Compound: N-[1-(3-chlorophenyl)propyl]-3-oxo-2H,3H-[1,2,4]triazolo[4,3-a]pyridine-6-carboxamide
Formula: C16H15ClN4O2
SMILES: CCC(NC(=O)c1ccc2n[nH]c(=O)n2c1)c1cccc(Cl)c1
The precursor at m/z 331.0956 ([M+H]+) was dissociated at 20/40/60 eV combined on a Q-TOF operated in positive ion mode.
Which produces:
(78.0341, 5)
(89.0392, 4) "C7H5+"
(106.0291, 4)
(108.0561, 3) "C5H6N3+"
(121.0401, 5)
(125.0158, 86) "C7H6Cl+"
(134.0356, 10) "C6H4N3O+"
(153.0469, 12) "C9H10Cl+"
(162.0305, 24) "C7H4N3O2+"
(164.0458, 2) "C7H6N3O2+"
(179.0573, 46)
(331.0965, 100) "C16H16ClN4O2+"
CCS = 186.1
